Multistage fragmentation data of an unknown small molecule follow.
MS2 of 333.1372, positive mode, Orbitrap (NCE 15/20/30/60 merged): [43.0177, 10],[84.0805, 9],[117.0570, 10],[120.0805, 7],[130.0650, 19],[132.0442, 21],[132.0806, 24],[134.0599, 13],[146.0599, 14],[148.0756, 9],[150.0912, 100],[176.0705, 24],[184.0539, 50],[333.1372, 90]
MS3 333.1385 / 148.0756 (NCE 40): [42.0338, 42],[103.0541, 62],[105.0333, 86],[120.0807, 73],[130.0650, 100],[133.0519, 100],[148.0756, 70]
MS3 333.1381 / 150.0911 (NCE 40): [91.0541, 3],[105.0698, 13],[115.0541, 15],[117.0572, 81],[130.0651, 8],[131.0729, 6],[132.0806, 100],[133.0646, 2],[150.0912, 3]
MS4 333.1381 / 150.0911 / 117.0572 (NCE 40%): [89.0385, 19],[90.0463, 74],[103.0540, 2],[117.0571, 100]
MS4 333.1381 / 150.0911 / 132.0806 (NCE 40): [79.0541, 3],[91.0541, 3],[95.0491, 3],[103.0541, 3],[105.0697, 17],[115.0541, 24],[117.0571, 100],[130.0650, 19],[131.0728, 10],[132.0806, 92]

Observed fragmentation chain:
C16H21N4O2S+, minus C7H11N3OS gives C9H10NO+
C16H21N4O2S+, minus C7H9N3OS gives C9H12NO+, minus CH5O gives C8H7N+
C16H21N4O2S+, minus C7H9N3OS gives C9H12NO+, minus H2O gives C9H10N+
Question: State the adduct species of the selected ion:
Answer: [M+H]+
Question: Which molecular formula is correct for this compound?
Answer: C16H20N4O2S
Question: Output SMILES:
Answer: c1(CCCC)nnc(NC(=O)N2CC(CO)c3ccccc32)s1
